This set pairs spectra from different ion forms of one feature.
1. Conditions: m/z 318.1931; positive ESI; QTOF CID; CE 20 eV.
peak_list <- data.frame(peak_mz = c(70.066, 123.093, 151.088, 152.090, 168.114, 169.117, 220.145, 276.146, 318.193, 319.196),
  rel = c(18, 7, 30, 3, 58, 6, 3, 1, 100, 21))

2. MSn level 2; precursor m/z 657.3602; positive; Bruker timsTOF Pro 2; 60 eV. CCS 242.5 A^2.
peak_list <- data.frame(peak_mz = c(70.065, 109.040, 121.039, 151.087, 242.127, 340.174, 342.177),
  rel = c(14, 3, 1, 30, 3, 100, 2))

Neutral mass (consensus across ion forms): 317.1858 from 318.1931 as [M+H]+, 317.1855 from 657.3602 as [2M+Na]+
Q: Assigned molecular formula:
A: C16H23N5O2
Q: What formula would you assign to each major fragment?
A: from the [2M+Na]+ precursor, 340.174 C16H23N5NaO2+; 151.087 C8H11N2O+; 70.065 C4H8N+
Q: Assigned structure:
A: CCc1nc(C2CCCN2C(=O)Cc2ccn(C(C)C)n2)no1
